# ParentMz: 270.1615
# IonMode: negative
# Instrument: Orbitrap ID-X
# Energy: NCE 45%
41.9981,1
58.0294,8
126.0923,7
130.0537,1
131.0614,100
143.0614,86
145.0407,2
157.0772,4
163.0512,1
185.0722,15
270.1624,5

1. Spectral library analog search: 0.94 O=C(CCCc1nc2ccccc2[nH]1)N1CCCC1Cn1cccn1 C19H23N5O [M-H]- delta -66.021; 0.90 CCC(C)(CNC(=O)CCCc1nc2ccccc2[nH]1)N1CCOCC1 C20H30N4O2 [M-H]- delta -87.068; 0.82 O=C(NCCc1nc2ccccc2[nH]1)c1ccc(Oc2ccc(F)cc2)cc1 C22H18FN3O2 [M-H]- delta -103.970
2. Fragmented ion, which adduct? [M-H]-
3. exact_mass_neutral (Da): 271.1685
4. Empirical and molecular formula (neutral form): C16H21N3O
5. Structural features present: amide, benzene ring, imidazole
6. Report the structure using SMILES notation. c12ccccc1[nH]c(CCCC(=O)NC1CCCC1)n2
